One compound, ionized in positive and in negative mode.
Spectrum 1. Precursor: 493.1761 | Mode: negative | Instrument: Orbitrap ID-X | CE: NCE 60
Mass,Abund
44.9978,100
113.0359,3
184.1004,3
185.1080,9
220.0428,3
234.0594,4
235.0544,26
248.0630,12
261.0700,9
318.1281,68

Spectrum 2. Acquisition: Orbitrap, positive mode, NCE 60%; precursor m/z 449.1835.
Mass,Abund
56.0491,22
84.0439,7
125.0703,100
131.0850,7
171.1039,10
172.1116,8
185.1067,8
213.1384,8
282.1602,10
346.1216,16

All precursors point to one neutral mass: 448.1779 from 493.1761 as [M+HCOO]-; 448.1762 from 449.1835 as [M+H]+.
FORMULA: C21H28N4O5S
FRAGMENTS: from the [M+H]+ precursor, 346.1216 C17H20N3O3S+, 282.1602 C17H20N3O+, 213.1384 C14H17N2+, 125.0703 C6H9N2O+, 56.0491 C3H6N+
SMILES: COC(=O)C(C)NC(=O)N1CCCN(C2=NS(=O)(=O)C(c3ccc(C)cc3)=C2C)CC1
NAME: METHYL N-({4-[4-METHYL-5-(4-METHYLPHENYL)-1,1-DIOXIDO-3-ISOTHIAZOLYL]-1,4-DIAZEPAN-1-YL}CARBONYL)ALANINATE
